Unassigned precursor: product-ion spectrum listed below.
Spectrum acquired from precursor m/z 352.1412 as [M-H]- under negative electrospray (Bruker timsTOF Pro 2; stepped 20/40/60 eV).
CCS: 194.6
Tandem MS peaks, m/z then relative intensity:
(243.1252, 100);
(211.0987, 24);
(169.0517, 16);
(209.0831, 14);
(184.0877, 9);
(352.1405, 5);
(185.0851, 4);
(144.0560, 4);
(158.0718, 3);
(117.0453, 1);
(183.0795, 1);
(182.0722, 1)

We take [M-H]-, so the intact neutral weighs 352.1412 + 1.0073 = 353.1485 Da.
Accurate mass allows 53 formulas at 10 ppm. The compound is C18H19N5O3 (-0.9 ppm, 12 rings plus double bonds).
With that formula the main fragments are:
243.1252 C13H15N4O-, loss of C5H3NO2
211.0987 C12H11N4-, loss of C6H7NO3
209.0831 C12H9N4-, loss of C6H9NO3
185.0851 C10H9N4-, loss of C8H9NO3
184.0877 C11H10N3-, loss of C7H8N2O3
169.0517 C9H5N4-, loss of C9H13NO3
144.0560 C8H6N3-, loss of C10H12N2O3
Substructures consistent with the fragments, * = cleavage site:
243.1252 *N1CC(OC)CC1c1nc(-c2cccnc2)c[nH]1
211.0987 *C1CC(c2nc(-c3cccnc3)c[nH]2)N(*)C1
209.0831 *C1CC(c2nc(-c3cccnc3)c[nH]2)N(*)C1
144.0560 *c1nc(-c2cccnc2)c[nH]1
All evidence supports C18H19N5O3 with the connectivity COC1CC(c2nc(-c3cccnc3)c[nH]2)N(C(=O)Cc2ccon2)C1.
